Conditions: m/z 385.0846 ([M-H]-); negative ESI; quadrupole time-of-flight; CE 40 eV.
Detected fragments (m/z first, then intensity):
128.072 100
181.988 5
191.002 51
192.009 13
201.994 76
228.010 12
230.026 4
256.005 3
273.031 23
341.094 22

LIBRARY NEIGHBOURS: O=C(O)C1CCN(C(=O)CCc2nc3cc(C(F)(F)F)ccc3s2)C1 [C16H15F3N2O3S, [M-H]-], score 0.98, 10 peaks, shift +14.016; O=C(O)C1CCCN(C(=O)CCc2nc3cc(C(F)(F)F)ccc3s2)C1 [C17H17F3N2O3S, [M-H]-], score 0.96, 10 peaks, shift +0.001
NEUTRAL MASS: 386.0912
FORMULA: C17H17F3N2O3S
FRAGMENTS: 341.094 C16H16F3N2OS-; 273.031 C11H8F3N2OS-; 256.005 C11H5F3NOS-; 201.994 C8H3F3NS-; 181.988 C8H2F2NS-; 128.072 C6H10NO2-
NAME: 3-methyl-1-{3-[5-(trifluoromethyl)-1,3-benzothiazol-2-yl]propanoyl}pyrrolidine-3-carboxylic acid
SMILES: CC1(C(=O)O)CCN(C(=O)CCc2nc3cc(C(F)(F)F)ccc3s2)C1
